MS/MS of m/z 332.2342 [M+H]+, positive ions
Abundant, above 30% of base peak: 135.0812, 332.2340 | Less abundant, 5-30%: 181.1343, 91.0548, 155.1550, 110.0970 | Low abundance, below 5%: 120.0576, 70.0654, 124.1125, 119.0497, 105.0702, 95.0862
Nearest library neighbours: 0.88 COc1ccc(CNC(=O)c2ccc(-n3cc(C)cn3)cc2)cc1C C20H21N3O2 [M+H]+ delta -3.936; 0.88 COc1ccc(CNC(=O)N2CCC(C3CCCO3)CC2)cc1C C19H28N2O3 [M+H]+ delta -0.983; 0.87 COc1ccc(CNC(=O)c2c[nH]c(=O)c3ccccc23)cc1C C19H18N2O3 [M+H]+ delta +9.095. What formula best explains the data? C19H29N3O2. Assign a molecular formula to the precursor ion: C19H30N3O2+. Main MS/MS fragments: 181.1343 C10H17N2O+; 155.1550 C9H19N2+; 135.0812 C9H11O+; 110.0970 C7H12N+; 91.0548 C7H7+. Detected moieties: methoxy, tertiary amine, urea, benzene ring, piperidine. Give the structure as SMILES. COc1ccc(CNC(=O)N2CCCC3CN(C)CCC32)cc1C. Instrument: Bruker timsTOF Pro 2. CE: 20/40/60 eV combined. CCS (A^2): 183.2.
